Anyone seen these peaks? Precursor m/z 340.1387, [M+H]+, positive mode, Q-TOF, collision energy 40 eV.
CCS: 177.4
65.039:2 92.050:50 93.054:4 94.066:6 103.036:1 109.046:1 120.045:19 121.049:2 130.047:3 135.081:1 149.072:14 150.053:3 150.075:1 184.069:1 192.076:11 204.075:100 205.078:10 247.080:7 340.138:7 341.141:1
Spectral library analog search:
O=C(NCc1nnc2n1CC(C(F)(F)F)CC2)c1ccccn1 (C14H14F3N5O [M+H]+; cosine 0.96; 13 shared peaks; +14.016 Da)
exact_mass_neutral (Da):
339.1307
Candidate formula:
C15H16F3N5O
Main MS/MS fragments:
204.075 C8H9F3N3+; 149.072 C8H9N2O+; 120.045 C7H6NO+
Translate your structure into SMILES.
Cc1cccc(C(=O)NCc2nnc3n2CCC(C(F)(F)F)C3)n1
